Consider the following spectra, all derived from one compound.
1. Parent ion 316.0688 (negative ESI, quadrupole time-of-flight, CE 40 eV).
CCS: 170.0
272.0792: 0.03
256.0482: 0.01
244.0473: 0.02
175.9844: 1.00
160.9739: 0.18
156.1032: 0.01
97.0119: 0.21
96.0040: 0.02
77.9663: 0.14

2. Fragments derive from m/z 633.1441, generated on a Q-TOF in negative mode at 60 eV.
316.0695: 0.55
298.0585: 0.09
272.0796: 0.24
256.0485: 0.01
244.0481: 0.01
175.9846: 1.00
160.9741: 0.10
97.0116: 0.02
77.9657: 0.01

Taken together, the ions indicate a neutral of 317.0761 from 316.0688 as [M-H]-; 317.0757 from 633.1441 as [2M-H]-.
FORMULA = C13H19NO4S2
FRAGMENTS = from the [M-H]- precursor, 272.0792 C12H18NO2S2-, 175.9844 C5H6NO2S2-, 160.9739 C5H5O2S2-, 97.0119 C5H5S-, 77.9663 NO2S-
SMILES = Cc1ccsc1S(=O)(=O)N1CCC(CCC(=O)O)CC1
